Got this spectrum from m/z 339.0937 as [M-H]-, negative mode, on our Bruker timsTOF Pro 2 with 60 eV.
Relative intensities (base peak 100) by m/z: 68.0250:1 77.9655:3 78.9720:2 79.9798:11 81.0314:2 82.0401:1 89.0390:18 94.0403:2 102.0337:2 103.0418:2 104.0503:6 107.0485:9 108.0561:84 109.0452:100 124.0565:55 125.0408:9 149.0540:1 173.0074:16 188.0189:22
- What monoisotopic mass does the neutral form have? 340.1005
- What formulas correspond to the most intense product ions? 188.0189 C7H7FNO2S-; 173.0074 C7H6FO2S-; 109.0452 C7H6F-; 108.0561 C5H6N3-; 89.0390 C7H5-; 79.9798 H2NO2S-
- Formula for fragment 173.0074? C7H6FO2S-
- Molecular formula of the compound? C14H17FN4O3S
- Which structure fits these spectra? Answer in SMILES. C1(c2ncn[nH]2)CCC(CNS(=O)(=O)c2ccc(C)c(F)c2)O1
- Title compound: 3-fluoro-4-methyl-N-{[(2R,5S)-5-(1H-1,2,4-triazol-5-yl)oxolan-2-yl]methyl}benzene-1-sulfonamide
